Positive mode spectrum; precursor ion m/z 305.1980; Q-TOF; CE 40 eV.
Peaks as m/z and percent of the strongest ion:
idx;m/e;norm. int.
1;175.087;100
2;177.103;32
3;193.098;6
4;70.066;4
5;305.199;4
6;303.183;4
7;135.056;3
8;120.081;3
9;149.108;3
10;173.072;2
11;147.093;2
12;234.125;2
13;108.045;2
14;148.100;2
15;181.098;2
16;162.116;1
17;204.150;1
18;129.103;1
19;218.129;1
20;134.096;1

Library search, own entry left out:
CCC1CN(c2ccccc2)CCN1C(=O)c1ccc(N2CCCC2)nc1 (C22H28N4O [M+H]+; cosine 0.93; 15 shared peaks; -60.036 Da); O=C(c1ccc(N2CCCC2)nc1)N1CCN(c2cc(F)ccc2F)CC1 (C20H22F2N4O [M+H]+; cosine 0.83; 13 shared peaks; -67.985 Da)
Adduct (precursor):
[M+H]+
Formula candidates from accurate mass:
C16H24N4O2 (+2.6 ppm), C15H29ClN2O2 (-3.4 ppm), C11H25ClN8 (+5.4 ppm), C11H24F4N4O (+6.9 ppm), C11H22F2N8 (-9.3 ppm); 12 CHNOPSFCl formulas within 10 ppm
State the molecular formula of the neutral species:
C16H24N4O2
Annotated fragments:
177.103 C10H13N2O+; 175.087 C10H11N2O+; 135.056 C7H7N2O+; 70.066 C4H8N+
Do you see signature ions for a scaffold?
70.066 = pyrrolinium (proline/pyrrolidine immonium)
Inferred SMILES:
O=C(c1ccc(N2CCCC2)nc1)N1CCN(CCO)CC1
Name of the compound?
2-{4-[6-(pyrrolidin-1-yl)pyridine-3-carbonyl]piperazin-1-yl}ethan-1-ol
